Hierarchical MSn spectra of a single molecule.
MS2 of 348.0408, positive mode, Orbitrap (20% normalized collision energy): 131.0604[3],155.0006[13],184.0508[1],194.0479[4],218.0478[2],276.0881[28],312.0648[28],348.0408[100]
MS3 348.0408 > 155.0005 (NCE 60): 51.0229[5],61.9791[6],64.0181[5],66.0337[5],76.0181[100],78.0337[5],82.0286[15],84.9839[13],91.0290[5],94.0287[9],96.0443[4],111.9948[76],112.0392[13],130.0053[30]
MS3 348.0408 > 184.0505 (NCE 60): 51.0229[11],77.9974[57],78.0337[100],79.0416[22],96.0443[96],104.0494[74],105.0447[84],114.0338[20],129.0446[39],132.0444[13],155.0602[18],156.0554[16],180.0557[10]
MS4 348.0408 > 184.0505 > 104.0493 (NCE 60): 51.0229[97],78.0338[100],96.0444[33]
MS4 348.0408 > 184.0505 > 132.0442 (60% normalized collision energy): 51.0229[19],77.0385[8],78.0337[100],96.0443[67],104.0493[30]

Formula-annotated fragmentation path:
C15H12Cl2N5O+ -(C5H6Cl2N2)-> C10H6N3O+ -(C2N2)-> C8H6NO+
ADDUCT	[M+H]+
FORMULA	C15H11Cl2N5O
SMILES	O=c1c(Cl)c(NCc2ccccn2)cnn1-c1cccc(Cl)n1
NAME	4-chloro-2-(6-chloro-2-pyridinyl)-5-[(2-pyridinylmethyl)amino]-3(2H)-pyridazinone
